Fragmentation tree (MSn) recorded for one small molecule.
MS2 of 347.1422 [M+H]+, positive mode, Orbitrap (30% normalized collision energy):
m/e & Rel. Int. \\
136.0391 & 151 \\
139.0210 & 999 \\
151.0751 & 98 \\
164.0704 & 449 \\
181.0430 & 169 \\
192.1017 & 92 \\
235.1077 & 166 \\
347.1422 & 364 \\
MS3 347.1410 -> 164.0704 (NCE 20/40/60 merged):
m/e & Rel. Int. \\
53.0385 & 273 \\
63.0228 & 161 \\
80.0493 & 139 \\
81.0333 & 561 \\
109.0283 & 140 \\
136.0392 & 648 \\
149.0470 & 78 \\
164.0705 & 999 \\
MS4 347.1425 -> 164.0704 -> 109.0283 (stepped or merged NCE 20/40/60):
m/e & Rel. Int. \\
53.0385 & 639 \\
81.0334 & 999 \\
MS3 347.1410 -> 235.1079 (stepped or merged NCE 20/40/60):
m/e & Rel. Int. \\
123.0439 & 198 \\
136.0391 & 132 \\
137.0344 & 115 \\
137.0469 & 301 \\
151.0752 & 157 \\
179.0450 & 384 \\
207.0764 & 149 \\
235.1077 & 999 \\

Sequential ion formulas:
C18H23N2O3S+ -(C9H13NOS)-> C9H10NO2+ -(C3H5N)-> C6H5O2+
C18H23N2O3S+ -(C6H8S)-> C12H15N2O3+
Elemental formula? C18H22N2O3S. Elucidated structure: CCOc1ccc(C=NNC(=O)c2csc(C)c2C)c(OCC)c1.
